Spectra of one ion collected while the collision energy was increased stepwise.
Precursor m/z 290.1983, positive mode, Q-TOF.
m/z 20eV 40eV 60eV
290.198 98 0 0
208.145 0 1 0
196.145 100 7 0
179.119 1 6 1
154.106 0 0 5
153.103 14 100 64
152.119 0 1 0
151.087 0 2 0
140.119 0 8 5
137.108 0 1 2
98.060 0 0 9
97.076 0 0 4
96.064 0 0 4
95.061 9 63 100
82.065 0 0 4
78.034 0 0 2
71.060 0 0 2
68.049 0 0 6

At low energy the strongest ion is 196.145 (C10H18N3O+), but at high energy 95.061 (C5H7N2+) outgrows it.
{"adduct": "[M+H]+", "fragments": "196.145 C10H18N3O+; 153.103 C8H13N2O+; 95.061 C5H7N2+", "formula": "C15H23N5O", "smiles": "CCc1nnc(C2CCCN(CCc3cn[nH]c3)C2C)o1"}
